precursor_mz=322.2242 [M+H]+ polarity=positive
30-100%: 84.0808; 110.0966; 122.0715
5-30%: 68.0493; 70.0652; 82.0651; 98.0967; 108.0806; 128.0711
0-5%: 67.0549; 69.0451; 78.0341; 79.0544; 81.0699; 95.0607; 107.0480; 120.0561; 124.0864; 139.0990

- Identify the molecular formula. C16H27N5O2
- Determine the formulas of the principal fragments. 128.0711 C6H10NO2+; 122.0715 C6H8N3+; 110.0966 C7H12N+; 98.0967 C6H12N+; 84.0808 C5H10N+; 82.0651 C5H8N+; 70.0652 C4H8N+; 68.0493 C4H6N+
- Putative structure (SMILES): CC(C)COC(=O)N1CCC(NC2CCCn3ncnc32)CC1
- Instrument: Bruker timsTOF Pro 2
- Collision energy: 60 eV
- CCS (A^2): 175.4
